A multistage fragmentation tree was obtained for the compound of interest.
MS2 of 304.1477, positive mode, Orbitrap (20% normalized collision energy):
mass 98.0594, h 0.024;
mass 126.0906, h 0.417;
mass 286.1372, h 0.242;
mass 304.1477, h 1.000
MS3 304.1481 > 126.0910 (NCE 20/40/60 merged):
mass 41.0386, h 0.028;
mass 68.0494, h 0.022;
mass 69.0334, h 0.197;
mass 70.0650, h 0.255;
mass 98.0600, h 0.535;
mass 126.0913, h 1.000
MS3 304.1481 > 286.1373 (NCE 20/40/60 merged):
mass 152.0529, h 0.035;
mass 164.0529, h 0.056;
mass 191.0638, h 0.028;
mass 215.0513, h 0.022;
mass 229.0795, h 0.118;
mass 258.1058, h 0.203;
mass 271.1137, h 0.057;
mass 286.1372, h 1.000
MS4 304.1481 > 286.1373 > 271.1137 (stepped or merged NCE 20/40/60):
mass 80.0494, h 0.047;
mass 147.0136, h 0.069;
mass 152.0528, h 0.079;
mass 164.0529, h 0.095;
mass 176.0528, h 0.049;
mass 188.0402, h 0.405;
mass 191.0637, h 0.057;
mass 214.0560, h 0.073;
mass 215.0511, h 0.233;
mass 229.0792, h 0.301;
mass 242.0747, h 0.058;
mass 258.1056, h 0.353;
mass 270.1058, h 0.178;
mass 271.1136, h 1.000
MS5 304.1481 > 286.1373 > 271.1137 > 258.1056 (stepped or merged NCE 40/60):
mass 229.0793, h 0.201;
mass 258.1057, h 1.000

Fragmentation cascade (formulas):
C16H22N3OS+ -(C9H10N2S)-> C7H12NO+
C16H22N3OS+ -(H2O)-> C16H20N3S+ -(CH3)-> C15H17N3S+ -(CH)-> C14H16N3S+
Adduct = [M+H]+
Formula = C16H21N3OS
Smiles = n1c(NCCCN2CCCC2=O)sc2cccc(CC)c12
